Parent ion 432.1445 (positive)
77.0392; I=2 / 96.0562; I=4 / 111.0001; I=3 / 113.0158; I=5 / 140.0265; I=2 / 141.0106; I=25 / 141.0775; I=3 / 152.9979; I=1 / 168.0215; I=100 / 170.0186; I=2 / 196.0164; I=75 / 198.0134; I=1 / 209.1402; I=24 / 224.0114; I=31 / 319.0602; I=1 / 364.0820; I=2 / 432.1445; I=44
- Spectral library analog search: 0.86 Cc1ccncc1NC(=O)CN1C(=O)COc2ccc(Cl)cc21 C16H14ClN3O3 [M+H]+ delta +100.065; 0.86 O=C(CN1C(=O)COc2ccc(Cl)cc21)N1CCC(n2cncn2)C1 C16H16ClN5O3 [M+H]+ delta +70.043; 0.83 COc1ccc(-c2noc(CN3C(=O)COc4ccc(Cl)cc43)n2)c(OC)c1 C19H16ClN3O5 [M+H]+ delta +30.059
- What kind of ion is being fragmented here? [M+H]+
- Give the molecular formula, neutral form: C20H22ClN5O4
- Identify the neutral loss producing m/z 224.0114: C10H16N4O
- SMILES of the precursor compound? O=C(CN1C(=O)COc2ccc(Cl)cc21)Nc1cnn(CC(=O)NC2CCCC2)c1
- Instrument: Bruker timsTOF Pro 2
- CE: 20/40/60 eV combined
- Collision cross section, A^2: 217.2
